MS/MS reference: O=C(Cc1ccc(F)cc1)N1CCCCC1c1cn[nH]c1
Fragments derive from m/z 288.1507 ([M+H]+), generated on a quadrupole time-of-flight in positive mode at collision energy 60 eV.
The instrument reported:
80.0497 ... 18 (C5H6N+)
81.0450 ... 31 (C4H5N2+)
83.0294 ... 14
84.0811 ... 26 (C5H10N+)
93.0573 ... 4 (C6H7N+)
107.0609 ... 12 (C6H7N2+)
109.0452 ... 100 (C7H6F+)
119.0606 ... 6 (C7H7N2+)
